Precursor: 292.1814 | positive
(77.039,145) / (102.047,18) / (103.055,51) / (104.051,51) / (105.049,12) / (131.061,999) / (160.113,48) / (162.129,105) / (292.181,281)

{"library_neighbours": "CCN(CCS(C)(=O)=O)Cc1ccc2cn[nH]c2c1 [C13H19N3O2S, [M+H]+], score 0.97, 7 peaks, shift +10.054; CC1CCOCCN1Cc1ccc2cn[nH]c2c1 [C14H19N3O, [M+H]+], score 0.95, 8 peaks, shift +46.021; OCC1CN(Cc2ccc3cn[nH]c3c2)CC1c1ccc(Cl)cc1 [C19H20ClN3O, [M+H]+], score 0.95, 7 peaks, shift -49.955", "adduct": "[M+H]+", "candidate_formulas": "C19H21N3 (+2.0 ppm), C11H25N5O2S (+4.2 ppm), C13H26ClN3O2 (+9.5 ppm); 11 CHNOPSFCl formulas within 10 ppm", "formula": "C19H21N3", "fragments": "162.129 C11H16N+; 160.113 C11H14N+; 131.061 C8H7N2+; 103.055 C8H7+; 77.039 C6H5+", "smiles": "Cc1ccccc1C1CCN(Cc2ccc3cn[nH]c3c2)C1", "instrument": "Bruker timsTOF Pro 2", "collision_energy": "stepped 20/40/60 eV", "ccs": "177.7"}
